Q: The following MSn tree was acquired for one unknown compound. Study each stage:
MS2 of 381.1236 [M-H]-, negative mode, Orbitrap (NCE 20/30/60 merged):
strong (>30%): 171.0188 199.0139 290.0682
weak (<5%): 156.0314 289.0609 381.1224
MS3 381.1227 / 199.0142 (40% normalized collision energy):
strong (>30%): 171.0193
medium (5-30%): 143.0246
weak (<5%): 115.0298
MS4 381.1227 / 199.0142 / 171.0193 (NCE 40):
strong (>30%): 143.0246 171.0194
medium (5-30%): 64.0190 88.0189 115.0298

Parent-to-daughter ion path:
C24H17N2O3-, minus C14H14 gives C10H3N2O3-, minus CO gives C9H3N2O2-
Formula: C24H18N2O3
Smiles: N#Cc1c[nH]c2cc(OCc3ccccc3)c(OCc3ccccc3)cc2c1=O
Name: 6,7-bis(benzyloxy)-4-oxo-1,4-dihydroquinoline-3-carbonitrile
